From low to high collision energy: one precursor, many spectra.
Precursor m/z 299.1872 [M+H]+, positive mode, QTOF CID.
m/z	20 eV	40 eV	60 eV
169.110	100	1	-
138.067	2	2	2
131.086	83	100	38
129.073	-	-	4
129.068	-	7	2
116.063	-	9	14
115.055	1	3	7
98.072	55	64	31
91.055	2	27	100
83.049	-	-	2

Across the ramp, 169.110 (C7H13N4O+) is the base peak at the low end and 91.055 (C7H7+) at the high end.
formula: C17H22N4O
smiles: CNCC(=O)Nc1c(C)cnn1C1CCCc2ccccc21
